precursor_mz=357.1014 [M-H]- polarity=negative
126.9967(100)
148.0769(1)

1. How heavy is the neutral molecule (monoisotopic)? 358.1084
2. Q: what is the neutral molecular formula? C19H19ClN2O3
3. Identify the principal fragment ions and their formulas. 126.9967 C6H4ClO-
4. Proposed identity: 3-[3-(2-chlorophenoxy)azetidine-1-carbonyl]-1,2,5,6,7,8-hexahydroquinolin-2-one
5. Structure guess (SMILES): c12[nH]c(=O)c(C(=O)N3CC(Oc4ccccc4Cl)C3)cc1CCCC2
6. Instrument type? Bruker timsTOF Pro 2
7. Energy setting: 40 eV
8. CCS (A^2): 194.2
